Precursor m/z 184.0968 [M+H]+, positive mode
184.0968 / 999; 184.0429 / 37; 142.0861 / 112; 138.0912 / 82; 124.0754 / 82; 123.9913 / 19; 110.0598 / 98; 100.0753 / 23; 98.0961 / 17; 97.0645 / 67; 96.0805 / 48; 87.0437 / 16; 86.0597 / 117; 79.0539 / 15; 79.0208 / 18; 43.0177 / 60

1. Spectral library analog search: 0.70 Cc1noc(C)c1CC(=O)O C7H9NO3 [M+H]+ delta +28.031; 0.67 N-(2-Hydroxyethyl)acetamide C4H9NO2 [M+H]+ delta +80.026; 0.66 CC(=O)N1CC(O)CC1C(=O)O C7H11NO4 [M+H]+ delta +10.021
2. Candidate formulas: C9H13NO3 (-0.1 ppm), C7H15F2NS (+1.1 ppm), C4H14ClN5O (+4.6 ppm)
3. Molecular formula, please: C9H13NO3
4. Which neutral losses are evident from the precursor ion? CH2O2 (formic acid (or H2O + CO)) to 138.0912
5. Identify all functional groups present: carboxylic acid
6. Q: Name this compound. 3-(dimethyl-1,2-oxazol-4-yl)-2-methylpropanoic acid
7. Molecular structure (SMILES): Cc1noc(C)c1CC(C)C(=O)O
8. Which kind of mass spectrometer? Orbitrap ID-X
9. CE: NCE 20
